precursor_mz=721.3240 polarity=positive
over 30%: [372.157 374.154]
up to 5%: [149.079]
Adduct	[2M+Na]+
Neutral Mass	349.1669
Formula	C17H24ClN5O
Smiles	CC(C)CC(NC(=O)N(C)Cc1ncnn1C)c1ccc(Cl)cc1
Instrument	Bruker timsTOF Pro 2
Collision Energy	stepped 20/40/60 eV
Ccs	261.3
